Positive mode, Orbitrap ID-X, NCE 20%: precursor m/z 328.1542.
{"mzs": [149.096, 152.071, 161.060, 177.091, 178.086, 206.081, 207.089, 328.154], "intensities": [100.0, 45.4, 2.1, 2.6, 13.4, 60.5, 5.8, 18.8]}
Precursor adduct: [M+H]+. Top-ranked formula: C19H21NO4. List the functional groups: amide; benzene ring. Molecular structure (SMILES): Cc1cc(C)cc(OC(C)C(=O)Nc2ccc3c(c2)OCCO3)c1. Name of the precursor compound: N-(2,3-dihydro-1,4-benzodioxin-6-yl)-2-(3,5-dimethylphenoxy)propanamide.
